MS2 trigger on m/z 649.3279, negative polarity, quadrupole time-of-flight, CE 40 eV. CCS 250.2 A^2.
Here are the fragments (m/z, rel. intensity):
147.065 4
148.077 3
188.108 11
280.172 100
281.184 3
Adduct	[2M-H]-
Formula	C20H23NO3
Smiles	CC(C)C(c1ccccc1)N(C)C(=O)c1cccc(CC(=O)O)c1
